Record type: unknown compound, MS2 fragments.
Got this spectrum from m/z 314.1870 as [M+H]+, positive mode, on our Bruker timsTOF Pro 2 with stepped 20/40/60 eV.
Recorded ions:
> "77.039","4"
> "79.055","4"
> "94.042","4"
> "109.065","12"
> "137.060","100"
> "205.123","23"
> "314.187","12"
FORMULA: C18H23N3O2
NAME: N-{[2-(cyclopentyloxy)-4-methoxyphenyl]methyl}-2-methylpyrimidin-4-amine
SMILES: COc1ccc(CNc2ccnc(C)n2)c(OC2CCCC2)c1
